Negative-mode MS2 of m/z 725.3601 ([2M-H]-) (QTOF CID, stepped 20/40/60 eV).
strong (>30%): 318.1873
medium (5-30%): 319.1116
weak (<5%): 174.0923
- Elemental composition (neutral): C23H25NO3
- Proposed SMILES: Cc1ccccc1C1CC(N(C(=O)c2ccc(CC(=O)O)cc2)C2CC2)C1
